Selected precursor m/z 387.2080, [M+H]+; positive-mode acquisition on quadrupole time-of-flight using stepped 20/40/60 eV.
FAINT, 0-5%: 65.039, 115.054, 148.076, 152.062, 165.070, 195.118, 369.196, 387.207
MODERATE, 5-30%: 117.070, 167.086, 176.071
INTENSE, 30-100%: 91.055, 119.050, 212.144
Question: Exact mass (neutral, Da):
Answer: 386.1994
Question: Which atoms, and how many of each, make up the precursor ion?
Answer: C25H27N2O2+
Question: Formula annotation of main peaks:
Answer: 212.144 C15H18N+, 176.071 C10H10NO2+, 167.086 C13H11+, 119.050 C8H7O+, 117.070 C9H9+, 91.055 C7H7+
Question: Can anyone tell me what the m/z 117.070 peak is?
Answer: C9H9+
Question: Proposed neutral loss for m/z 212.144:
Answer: C10H9NO2
Question: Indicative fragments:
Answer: 91.055 = benzyl/tropylium
Question: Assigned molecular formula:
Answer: C25H26N2O2
Question: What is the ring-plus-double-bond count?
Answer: 14
Question: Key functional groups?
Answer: amide; benzene ring
Question: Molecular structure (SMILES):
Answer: Cc1ccccc1C(=O)NCC(=O)NCCC(c1ccccc1)c1ccccc1
